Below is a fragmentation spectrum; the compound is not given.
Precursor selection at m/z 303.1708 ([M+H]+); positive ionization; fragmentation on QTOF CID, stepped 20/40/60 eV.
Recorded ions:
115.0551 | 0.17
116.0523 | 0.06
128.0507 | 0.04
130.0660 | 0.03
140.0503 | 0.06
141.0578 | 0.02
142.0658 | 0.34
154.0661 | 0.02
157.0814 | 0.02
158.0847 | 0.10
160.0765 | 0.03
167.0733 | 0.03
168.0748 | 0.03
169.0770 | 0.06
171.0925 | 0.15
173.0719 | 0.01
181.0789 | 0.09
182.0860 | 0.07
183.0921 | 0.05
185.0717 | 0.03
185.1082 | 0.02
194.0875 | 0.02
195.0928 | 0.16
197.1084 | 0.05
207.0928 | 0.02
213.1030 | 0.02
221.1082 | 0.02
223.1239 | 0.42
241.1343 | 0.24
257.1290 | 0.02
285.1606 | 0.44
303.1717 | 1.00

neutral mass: 302.1630
precursor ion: C17H23N2O3+
fragments: 285.1606 C17H21N2O2+, 223.1239 C15H15N2+, 142.0658 C10H8N+
neutral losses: H2O (water) to 285.1606
formula: C17H22N2O3
rdbe: 8
groups: alcohol, benzene ring, pyridine, piperidine
smiles: OCCOC1CCCN(c2nc3ccccc3cc2CO)C1
name: 2-({1-[3-(hydroxymethyl)quinolin-2-yl]piperidin-3-yl}oxy)ethan-1-ol
